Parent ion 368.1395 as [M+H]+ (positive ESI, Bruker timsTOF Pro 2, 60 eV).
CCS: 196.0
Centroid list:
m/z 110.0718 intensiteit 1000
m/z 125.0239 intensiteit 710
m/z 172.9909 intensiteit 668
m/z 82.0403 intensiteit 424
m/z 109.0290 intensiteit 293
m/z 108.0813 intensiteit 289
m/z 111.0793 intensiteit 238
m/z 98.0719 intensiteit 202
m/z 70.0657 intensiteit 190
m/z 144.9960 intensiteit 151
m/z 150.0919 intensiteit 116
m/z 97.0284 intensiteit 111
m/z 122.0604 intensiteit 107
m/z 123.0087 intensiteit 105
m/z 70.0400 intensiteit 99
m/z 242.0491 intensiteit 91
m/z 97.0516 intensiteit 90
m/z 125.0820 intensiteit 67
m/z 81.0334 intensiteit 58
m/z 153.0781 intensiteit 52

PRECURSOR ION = C15H22N5O4S+
DIAGNOSTIC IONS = 70.0657 = pyrrolinium (proline/pyrrolidine immonium)
FORMULA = C15H21N5O4S
GROUPS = amide; sulfonamide; pyrrolidine; furan
SMILES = CCn1cnnc1CNC(=O)c1cc(S(=O)(=O)N2CCCC2)c(C)o1
